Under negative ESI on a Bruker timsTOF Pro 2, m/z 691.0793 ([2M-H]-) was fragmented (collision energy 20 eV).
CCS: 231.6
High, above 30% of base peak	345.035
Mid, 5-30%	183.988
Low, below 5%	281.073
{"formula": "C16H11FN2O4S", "groups": "carboxylic acid; aniline nitrogen; nitrile; sulfonamide; benzene ring; aryl fluoride", "smiles": "N#Cc1ccc(S(=O)(=O)N2c3ccccc3CC2C(=O)O)cc1F"}
